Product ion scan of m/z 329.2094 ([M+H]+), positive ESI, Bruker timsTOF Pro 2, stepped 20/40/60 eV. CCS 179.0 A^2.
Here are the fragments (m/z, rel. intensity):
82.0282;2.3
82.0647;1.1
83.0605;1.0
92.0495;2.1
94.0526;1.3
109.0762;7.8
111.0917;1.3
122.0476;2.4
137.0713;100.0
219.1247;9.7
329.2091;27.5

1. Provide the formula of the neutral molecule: C17H24N6O
2. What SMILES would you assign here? CCc1nn(C)cc1C(=O)N1CCCC(c2n[nH]c(C3CC3)n2)C1
